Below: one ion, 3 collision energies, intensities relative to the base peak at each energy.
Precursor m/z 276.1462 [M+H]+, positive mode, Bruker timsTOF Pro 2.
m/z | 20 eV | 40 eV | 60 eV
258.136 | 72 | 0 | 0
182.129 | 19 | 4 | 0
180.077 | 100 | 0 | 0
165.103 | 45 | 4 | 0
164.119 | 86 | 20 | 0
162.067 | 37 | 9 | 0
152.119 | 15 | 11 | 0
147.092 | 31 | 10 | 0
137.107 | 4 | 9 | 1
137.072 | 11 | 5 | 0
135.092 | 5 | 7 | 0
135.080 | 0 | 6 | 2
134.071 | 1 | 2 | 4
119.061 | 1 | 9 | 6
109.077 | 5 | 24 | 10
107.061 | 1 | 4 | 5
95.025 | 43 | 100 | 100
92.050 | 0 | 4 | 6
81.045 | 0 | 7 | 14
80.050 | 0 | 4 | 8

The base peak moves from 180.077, C8H10N3O2+, at the lowest energy to 95.025, C4H3N2O+, at the highest.
1. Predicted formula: C13H17N5O2
2. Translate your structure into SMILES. CCn1cc(C2OCCC2NC(=O)c2cc[nH]n2)cn1
